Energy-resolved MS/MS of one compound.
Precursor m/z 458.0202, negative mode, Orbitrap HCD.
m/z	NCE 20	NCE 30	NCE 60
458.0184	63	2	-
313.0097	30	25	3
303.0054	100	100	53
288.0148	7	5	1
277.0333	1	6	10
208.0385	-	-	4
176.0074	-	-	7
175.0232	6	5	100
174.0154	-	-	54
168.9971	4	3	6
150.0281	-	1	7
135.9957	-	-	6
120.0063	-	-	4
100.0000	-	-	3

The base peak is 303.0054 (C11H4ClF4N4-) when the collision energy is low and 175.0232 (C5H2F3N4-) when it is high.
{"adduct": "[M-H]-", "fragments": "303.0054 C11H4ClF4N4-, 175.0232 C5H2F3N4-", "formula": "C18H11Cl2F4N5O", "smiles": "O=C(NC(=Nc1cc(C(F)(F)F)[nH]n1)Nc1cc(F)cc(Cl)c1)c1cccc(Cl)c1", "name": "Parimifasor"}
